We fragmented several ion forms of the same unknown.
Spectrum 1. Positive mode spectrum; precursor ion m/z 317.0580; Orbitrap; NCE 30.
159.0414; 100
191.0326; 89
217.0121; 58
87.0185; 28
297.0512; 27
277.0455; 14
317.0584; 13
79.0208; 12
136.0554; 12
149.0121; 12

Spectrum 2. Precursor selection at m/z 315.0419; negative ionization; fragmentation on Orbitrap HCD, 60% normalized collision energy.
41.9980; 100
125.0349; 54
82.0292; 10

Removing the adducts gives 316.0507 from 317.0580 as [M+H]+, 316.0492 from 315.0419 as [M-H]-.
1. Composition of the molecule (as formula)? C13H11F3N2O2S
2. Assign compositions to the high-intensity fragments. from the [M-H]- precursor, 41.9980 CNO-
3. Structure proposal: O=c1cc(CSCc2cccc(C(F)(F)F)c2)[nH]c(=O)[nH]1
